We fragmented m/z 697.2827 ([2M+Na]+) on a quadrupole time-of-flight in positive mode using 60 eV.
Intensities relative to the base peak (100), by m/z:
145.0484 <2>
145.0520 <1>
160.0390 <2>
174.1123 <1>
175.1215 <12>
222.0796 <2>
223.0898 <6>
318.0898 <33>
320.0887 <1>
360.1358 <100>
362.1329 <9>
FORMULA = C16H23N3O3S
SMILES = COc1cccc(CS(=O)(=O)c2ncc(C(C)C)n2C(C)C)n1
